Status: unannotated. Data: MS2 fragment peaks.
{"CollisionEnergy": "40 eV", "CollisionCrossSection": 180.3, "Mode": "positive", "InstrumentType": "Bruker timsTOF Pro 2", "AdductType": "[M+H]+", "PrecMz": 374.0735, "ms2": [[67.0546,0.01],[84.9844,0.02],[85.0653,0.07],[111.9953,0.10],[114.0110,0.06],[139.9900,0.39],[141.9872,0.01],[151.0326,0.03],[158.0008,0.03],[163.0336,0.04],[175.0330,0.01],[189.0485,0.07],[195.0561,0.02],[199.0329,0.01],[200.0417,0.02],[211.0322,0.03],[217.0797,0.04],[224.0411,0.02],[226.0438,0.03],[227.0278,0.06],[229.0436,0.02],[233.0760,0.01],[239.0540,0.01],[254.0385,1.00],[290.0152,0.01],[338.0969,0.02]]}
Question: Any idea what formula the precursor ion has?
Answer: C18H17ClN3O2S+
Question: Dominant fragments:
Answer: 254.0385 C13H8N3OS+; 227.0278 C12H7N2OS+; 217.0797 C12H13N2S+; 189.0485 C10H9N2S+; 139.9900 C6H3ClNO+; 114.0110 C5H5ClN+; 111.9953 C5H3ClN+; 85.0653 C5H9O+
Question: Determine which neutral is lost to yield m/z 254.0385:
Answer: C5H9ClO
Question: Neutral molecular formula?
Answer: C18H16ClN3O2S
Question: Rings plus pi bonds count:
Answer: 12
Question: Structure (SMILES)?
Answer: c1cccc2nc(N(CC3CCCO3)C(=O)c3ccncc3Cl)sc12
